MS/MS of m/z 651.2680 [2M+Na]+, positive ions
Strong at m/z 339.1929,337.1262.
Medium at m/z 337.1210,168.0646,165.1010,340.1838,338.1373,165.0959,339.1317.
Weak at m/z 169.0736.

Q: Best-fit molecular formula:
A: C16H18N4O3
Q: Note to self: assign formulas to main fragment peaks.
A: 169.0736 C9H10N2Na+
Q: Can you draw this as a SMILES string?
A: CCn1c(=O)[nH]c2ccc(C(=O)N3CC(=O)N(C)C4CC43)cc21
Q: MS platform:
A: Bruker timsTOF Pro 2
Q: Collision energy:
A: 40 eV
